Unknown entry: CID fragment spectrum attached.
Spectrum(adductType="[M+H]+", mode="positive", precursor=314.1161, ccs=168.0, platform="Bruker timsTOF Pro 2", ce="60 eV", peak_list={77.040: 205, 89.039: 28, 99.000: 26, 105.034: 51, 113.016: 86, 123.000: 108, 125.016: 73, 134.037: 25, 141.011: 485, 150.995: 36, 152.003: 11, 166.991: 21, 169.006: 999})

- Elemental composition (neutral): C15H20ClNO4
- Resolved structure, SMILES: COCC1(C)CN(Cc2cc(C(=O)O)ccc2Cl)CCO1
